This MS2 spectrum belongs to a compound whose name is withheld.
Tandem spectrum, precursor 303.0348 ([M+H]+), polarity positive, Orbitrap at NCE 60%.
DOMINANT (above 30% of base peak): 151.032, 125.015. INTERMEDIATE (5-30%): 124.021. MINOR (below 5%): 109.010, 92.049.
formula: C15H11ClN2OS
smiles: c12ccccc1nc(NC(=O)Cc1ccccc1Cl)s2
